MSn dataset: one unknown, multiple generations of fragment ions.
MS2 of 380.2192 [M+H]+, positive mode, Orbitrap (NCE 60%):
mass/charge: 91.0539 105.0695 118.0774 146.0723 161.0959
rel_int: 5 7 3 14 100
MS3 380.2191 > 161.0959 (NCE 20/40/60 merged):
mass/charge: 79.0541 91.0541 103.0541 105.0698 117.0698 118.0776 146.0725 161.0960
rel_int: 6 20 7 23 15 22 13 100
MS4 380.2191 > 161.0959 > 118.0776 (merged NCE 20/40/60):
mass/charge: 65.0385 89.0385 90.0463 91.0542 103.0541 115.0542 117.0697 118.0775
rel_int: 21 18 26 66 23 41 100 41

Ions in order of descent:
C20H26N7O+ -(C9H13N7)-> C11H13O+ -(C2H3O)-> C9H10+
Composition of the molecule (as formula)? C20H25N7O. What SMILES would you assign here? Cn1nnc2c(N3CCN(C(=O)c4ccc(C(C)(C)C)cc4)CC3)ncnc21.
